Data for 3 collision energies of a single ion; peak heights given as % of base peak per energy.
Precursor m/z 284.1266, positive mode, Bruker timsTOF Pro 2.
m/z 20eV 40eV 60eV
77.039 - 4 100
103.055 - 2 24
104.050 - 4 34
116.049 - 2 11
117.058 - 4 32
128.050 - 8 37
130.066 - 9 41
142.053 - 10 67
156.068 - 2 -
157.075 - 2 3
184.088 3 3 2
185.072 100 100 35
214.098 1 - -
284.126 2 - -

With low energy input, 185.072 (C11H9N2O+) is the prominent product ion; with high energy input, 77.039 (C6H5+) is.
- By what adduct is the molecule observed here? [M+H]+
- Identify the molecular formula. C13H13N7O
- Elucidated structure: c1ccc(-n2cc(C)c(C(=O)NCc3nnn[nH]3)n2)cc1
- Identified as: 4-methyl-1-phenyl-N-[(1H-1,2,3,4-tetrazol-5-yl)methyl]-1H-pyrazole-3-carboxamide
